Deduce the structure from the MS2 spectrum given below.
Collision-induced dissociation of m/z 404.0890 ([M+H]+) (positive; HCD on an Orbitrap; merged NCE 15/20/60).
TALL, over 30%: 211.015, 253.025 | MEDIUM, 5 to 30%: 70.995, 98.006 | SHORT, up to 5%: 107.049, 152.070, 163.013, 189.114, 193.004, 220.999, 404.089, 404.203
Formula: C16H16F3N3O4S
Smiles: COC(=O)C(NC(=O)COc1ccccc1)(Nc1nc(C)cs1)C(F)(F)F
